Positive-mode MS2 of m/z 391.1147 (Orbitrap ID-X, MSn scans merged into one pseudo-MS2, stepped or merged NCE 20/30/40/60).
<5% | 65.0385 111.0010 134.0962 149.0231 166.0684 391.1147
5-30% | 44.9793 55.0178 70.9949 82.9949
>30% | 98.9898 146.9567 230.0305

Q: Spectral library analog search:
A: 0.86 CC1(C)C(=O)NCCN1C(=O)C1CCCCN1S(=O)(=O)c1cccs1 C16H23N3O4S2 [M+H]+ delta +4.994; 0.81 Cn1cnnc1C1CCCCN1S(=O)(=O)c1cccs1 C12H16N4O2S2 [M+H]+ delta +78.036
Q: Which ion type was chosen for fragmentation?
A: [M+H]+
Q: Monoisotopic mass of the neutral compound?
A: 390.1072
Q: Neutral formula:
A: C19H22N2O3S2
Q: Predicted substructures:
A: amide; sulfonamide; benzene ring; piperidine; thiophene
Q: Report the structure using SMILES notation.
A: c1cccc2c1CN(C(=O)C1CCCCN1S(=O)(=O)c1cccs1)CC2
